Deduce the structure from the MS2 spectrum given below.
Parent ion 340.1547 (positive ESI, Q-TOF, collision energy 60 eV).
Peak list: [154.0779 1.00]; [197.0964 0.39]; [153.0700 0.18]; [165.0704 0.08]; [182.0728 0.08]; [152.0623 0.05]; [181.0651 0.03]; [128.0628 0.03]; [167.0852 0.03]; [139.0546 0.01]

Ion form [M+H]+; neutral M computed as 340.1547 - 1.0073 = 339.1474.
With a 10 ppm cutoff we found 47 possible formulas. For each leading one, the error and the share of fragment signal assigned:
C20H21NO4 +1.1 ppm, 97%
C11H26N5O3PS -5.8 ppm, 99%
C18H18FN5O -6.2 ppm, 98%
Tie-break: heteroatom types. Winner C20H21NO4 (+1.1 ppm, RDBE 11); runner-up C11H26N5O3PS needs more element kinds.
Identify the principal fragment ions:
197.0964 C14H13O+, loss of C6H9NO3
182.0728 C13H10O+, loss of C7H12NO3
165.0704 C13H9+, loss of C7H13NO4
154.0779 C12H10+, loss of C8H12NO4
153.0700 C12H9+, loss of C8H13NO4
With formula C20H21NO4, the structure that explains the spectrum is COc1cccc(-c2ccc(CNC(=O)C3CC(C(=O)O)C3)cc2)c1.
Be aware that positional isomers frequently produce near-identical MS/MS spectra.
